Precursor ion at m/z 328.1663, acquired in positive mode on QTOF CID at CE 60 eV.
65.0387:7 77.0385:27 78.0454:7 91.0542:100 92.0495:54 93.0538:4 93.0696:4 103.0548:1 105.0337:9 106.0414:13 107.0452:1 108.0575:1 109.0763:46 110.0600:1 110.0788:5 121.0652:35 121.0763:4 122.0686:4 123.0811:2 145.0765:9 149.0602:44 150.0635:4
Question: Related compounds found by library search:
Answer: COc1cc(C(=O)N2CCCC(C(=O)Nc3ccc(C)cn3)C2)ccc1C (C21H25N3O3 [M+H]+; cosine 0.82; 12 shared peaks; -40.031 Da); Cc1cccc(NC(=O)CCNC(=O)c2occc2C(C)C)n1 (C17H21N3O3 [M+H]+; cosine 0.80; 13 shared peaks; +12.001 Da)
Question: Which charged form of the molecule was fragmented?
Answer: [M+H]+
Question: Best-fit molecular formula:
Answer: C18H21N3O3
Question: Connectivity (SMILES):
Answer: COc1cc(C(=O)NCCC(=O)Nc2ccc(C)cn2)ccc1C
